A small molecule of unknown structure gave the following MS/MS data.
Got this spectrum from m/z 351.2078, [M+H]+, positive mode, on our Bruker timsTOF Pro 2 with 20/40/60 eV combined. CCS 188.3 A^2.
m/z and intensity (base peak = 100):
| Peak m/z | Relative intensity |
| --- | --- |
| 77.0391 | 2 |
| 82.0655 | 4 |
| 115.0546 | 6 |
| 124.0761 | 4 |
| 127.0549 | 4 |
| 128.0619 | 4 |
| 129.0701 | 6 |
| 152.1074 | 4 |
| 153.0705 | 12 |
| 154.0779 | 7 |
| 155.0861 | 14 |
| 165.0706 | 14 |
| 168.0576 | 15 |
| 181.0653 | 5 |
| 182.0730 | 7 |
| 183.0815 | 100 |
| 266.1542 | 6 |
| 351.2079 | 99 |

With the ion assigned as [M+H]+, the free molecule has mass 351.2078 - 1.0073 = 350.2005.
10 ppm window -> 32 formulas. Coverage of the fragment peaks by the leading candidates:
C13H28FN6O2P +2.8 ppm, 86%
C22H26N2O2 +3.1 ppm, 100%
C12H24F2N8O2 +4.3 ppm, 70%
C17H27ClN6 +5.6 ppm, 82%
C15H23FN8O +7.5 ppm, 91%
C22H26N2O2 was retained as the molecular formula: +3.1 ppm, RDBE 11, best fragment agreement.
The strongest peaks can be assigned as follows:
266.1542 C18H20NO+, loss of C4H7NO
183.0815 C13H11O+, loss of C9H16N2O
182.0730 C13H10O+, loss of C9H17N2O
168.0576 C12H8O+, loss of C10H19N2O
165.0706 C13H9+, loss of C9H18N2O2
155.0861 C12H11+, loss of C10H16N2O2
154.0779 C12H10+, loss of C10H17N2O2
153.0705 C12H9+, loss of C10H18N2O2
129.0701 C10H9+, loss of C12H18N2O2
The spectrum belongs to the C22H26N2O2 compound O=C1CCCN1C1CCN(Cc2cccc(Oc3ccccc3)c2)CC1.
